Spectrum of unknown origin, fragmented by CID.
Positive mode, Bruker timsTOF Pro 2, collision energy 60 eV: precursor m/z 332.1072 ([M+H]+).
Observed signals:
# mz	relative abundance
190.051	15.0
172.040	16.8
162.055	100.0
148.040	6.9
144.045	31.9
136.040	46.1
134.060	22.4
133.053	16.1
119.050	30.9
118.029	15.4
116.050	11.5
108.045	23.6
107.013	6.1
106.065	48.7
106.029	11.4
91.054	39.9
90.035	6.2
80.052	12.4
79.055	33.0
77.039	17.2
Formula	C16H17N3O3S
Smiles	CCc1nc(NC(=O)c2cccc3c2OC(C)C(=O)N3)sc1C
